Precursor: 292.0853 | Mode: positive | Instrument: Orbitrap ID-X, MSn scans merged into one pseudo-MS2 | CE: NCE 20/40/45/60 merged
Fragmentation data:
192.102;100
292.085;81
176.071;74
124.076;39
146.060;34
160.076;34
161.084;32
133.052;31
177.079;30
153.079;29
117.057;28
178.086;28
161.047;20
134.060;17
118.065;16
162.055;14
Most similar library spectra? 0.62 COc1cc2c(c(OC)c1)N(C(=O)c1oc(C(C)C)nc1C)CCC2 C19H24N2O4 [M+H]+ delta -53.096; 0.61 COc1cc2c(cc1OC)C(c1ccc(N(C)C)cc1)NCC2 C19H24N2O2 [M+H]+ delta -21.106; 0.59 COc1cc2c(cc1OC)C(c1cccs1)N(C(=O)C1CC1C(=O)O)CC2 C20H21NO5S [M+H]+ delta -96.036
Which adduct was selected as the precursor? [M+H]+
Neutral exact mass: 291.0777
Which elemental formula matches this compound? C11H17NO6S
List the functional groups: alcohol; methoxy; aniline nitrogen; sulfonic acid; benzene ring
Structure, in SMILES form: COc1cc(NCC(O)CS(=O)(=O)O)cc(OC)c1
